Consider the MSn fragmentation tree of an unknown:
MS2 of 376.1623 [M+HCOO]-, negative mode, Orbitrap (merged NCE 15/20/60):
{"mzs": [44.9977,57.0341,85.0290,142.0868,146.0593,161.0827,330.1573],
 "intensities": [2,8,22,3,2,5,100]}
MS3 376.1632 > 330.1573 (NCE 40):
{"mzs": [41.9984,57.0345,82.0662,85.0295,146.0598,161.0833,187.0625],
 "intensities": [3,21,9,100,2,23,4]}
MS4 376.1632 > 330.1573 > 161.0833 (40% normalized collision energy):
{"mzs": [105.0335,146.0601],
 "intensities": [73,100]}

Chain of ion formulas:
C17H22N5O5- -(CH2O2)-> C16H20N5O3- -(C8H11NO3)-> C8H9N4-
Neutral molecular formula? C16H21N5O3. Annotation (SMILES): Cc1nn(C)c2ncc(NC(=O)N3CCOC4(CCOC4)C3)cc12.
